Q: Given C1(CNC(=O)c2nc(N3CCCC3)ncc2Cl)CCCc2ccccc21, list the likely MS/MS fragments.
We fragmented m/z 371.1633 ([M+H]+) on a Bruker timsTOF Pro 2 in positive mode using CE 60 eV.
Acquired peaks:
peaks = {91.055: (73, "C7H7+"), 103.055: (12, "C8H7+"), 105.071: (46, "C8H9+"), 115.055: (36, "C9H7+"), 117.071: (100, "C9H9+"), 128.063: (15, "C10H8+"), 129.070: (20, "C10H9+"), 130.078: (44, "C10H10+"), 140.002: (29, "C5H3ClN3+"), 143.086: (15, "C11H11+"), 145.102: (45, "C11H13+"), 182.049: (19, "C8H9ClN3+")}
Ion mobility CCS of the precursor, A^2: 188.6
